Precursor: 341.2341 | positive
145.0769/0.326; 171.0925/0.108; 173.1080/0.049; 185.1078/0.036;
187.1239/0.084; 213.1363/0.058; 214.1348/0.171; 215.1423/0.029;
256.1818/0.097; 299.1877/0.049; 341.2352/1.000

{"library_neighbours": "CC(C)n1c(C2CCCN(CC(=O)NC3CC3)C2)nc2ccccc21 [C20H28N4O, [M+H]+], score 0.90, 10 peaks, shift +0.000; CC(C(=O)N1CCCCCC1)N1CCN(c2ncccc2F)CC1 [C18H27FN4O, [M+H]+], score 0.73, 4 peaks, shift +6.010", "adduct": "[M+H]+", "candidate_formulas": "C20H28N4O (+1.5 ppm), C10H29FN10S (-3.9 ppm), C15H34FN2O3P (-6.7 ppm); 22 CHNOPSFCl formulas within 10 ppm", "formula": "C20H28N4O", "precursor_ion": "C20H29N4O+", "fragments": "256.1818 C16H22N3+; 214.1348 C13H16N3+; 187.1239 C12H15N2+; 171.0925 C11H11N2+; 145.0769 C9H9N2+", "groups": "amide; tertiary amine; benzene ring; piperidine; imidazole", "smiles": "C=CCNC(=O)CN1CCCC(c2nc3ccccc3n2C(C)C)C1", "instrument": "Bruker timsTOF Pro 2", "collision_energy": "20/40/60 eV combined", "ccs": "185.4"}
